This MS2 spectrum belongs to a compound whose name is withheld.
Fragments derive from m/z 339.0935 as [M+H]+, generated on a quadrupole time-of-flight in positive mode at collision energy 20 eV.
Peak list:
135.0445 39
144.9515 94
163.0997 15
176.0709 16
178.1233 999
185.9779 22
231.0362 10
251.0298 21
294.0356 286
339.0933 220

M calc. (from [M+H]+): 339.0935 - 1.0073 = 338.0862 Da
Accurate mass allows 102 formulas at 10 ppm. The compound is C16H19ClN2O2S (+1.9 ppm, 8 rings plus double bonds).
Peak-by-peak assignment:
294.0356 C14H13ClNO2S+, loss of dimethylamine or ethylamine (C2H7N)
178.1233 C11H16NO+, loss of C5H4ClNOS
144.9515 C5H2ClOS+, loss of C11H18N2O
Structural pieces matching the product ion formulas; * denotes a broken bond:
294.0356 *CC(NC(=O)c1sccc1Cl)c1ccc(OC)cc1
178.1233 *C(CN(C)C)c1ccc(OC)cc1
144.9515 *C(=O)c1sccc1Cl
Identified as 3-chloro-N-[2-(dimethylamino)-1-(4-methoxyphenyl)ethyl]thiophene-2-carboxamide (C16H19ClN2O2S); SMILES: Clc1ccsc1C(=O)NC(CN(C)C)c1ccc(OC)cc1
